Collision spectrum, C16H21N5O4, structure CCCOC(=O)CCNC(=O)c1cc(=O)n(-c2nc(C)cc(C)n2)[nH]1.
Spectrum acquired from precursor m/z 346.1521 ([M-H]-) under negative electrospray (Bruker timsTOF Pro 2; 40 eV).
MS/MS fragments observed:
65.9991 | 16
92.0507 | 5
122.0712 | 14
133.0767 | 2
145.0643 | 5
146.0714 | 17
147.0668 | 14
148.0519 | 100
161.0829 | 16
189.0778 | 92
214.0725 | 3
232.0840 | 23
